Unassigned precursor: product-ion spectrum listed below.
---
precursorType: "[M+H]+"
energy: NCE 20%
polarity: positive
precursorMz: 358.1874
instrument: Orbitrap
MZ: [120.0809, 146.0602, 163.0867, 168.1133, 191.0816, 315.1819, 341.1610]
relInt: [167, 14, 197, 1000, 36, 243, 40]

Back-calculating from [M+H]+, 358.1874 - 1.0073 yields a neutral mass of 357.1801 Da.
Formula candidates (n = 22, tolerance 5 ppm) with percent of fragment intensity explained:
C18H23N5O3 +0.1 ppm, 100%
C13H24ClN9O +2.5 ppm, 100%
C12H24N9O2P +3.0 ppm, 100%
C15H24FN5O4 -3.1 ppm, 100%
C16H28N3O4P -4.5 ppm, 83%
Tied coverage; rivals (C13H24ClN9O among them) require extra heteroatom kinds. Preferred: C18H23N5O3, +0.1 ppm, RDBE 10.
Consistent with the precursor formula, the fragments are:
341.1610 C18H21N4O3+, loss of ammonia (H3N)
315.1819 C17H23N4O2+, loss of isocyanic acid (CHNO)
168.1133 C8H14N3O+, loss of C10H10N2O2
163.0867 C9H11N2O+, loss of C9H13N3O2
120.0809 C8H10N+, loss of C10H14N4O3; phenylalanine immonium
Pieces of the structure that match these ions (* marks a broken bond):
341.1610 *C(=O)NC(Cc1ccccc1)C(=O)N1CCC(c2nc(C)no2)CC1
315.1819 *NC(Cc1ccccc1)C(=O)N1CCC(c2nc(C)no2)CC1
168.1133 *N1CCC(c2nc(C)no2)CC1
163.0867 *C(Cc1ccccc1)NC(N)=O
With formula C18H23N5O3, the structure that explains the spectrum is Cc1noc(C2CCN(C(=O)C(Cc3ccccc3)NC(N)=O)CC2)n1.
